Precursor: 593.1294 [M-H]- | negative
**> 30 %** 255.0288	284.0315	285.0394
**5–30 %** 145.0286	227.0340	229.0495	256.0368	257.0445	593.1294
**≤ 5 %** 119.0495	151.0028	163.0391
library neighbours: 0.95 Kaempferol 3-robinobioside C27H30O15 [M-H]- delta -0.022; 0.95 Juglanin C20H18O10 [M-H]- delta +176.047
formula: C30H26O13
class: Flavonoids / Flavonoid glycosides
np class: Shikimates and Phenylpropanoids; Flavonoids; Flavonols
smiles: O=C(C=Cc1ccc(O)cc1)OCC1OC(Oc2c(-c3ccc(O)cc3)oc3cc(O)cc(O)c3c2=O)C(O)C(O)C1O
name: Tiliroside
instrument: Orbitrap ID-X
collision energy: NCE 20/45/60 merged
